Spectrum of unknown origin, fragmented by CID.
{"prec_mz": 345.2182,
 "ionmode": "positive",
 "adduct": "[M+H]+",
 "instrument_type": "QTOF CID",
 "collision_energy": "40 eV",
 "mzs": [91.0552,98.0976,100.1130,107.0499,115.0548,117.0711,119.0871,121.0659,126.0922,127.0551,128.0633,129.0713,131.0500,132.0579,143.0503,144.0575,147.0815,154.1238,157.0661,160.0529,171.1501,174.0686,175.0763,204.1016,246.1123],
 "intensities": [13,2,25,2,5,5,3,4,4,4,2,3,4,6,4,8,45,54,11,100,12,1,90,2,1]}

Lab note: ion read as [M+H]+, so M = 345.2182 - 1.0073 = 344.2109 Da.
27 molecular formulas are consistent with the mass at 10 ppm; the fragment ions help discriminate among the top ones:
C13H28N8OS +0.7 ppm, 89%
C20H28N2O3 +2.7 ppm, 99%
C15H29ClN6O +5.2 ppm, 78%
C17H30ClFN4 -9.8 ppm, 76%
Best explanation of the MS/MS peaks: C20H28N2O3 (+2.7 ppm, RDBE 8).
Fragment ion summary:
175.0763 C11H11O2+, loss of C9H18N2O
171.1501 C9H19N2O+, loss of C11H10O2
160.0529 C10H8O2+, loss of C10H21N2O
157.0661 C11H9O+, loss of C9H20N2O2
154.1238 C9H16NO+, loss of C11H13NO2
147.0815 C10H11O+, loss of C10H18N2O2
144.0575 C10H8O+, loss of C10H21N2O2
100.1130 C6H14N+, loss of C14H15NO3
91.0552 C7H7+, loss of C13H22N2O3; benzyl/tropylium
Substructure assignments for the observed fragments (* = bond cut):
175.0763 *C(=O)C1CC1c1ccccc1OC
171.1501 *NCCC(=O)N1CCCCCC1
160.0529 *Oc1ccccc1C1CC1C(*)=O
154.1238 *CCC(=O)N1CCCCCC1
Structure: COc1ccccc1C1CC1C(=O)NCCC(=O)N1CCCCCC1 (C20H28N2O3).
